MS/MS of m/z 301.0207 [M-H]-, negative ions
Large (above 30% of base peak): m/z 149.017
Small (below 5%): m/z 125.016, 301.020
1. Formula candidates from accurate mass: C15H11ClN2OS (-0.3 ppm), C11HF3N8 (+1.2 ppm), C8H11FO11 (-1.9 ppm), C7H15ClN4O3S2 (+1.9 ppm), C11H10O10 (+1.9 ppm); 32 CHNOPSFCl formulas within 5 ppm
2. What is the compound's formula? C15H11ClN2OS
3. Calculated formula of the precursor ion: C15H10ClN2OS-
4. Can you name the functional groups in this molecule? amide, benzene ring, thiazole, aryl chloride
5. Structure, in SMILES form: c1cccc(CC(=O)Nc2nc3ccccc3s2)c1Cl
6. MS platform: Orbitrap ID-X
7. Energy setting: NCE 30
